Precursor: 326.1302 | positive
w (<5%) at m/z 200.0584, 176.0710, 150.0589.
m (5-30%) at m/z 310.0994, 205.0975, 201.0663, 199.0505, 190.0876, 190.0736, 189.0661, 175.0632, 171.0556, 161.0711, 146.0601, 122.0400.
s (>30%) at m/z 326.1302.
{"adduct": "[M+H]+", "formula": "C18H16FN3O2", "precursor_ion": "C18H17FN3O2+", "smiles": "c1ccc(Nc2n[nH]c3c2Cc2cc(OC)c(OC)cc2-3)cc1F", "instrument": "Orbitrap ID-X", "collision_energy": "stepped or merged NCE 20/45/60"}
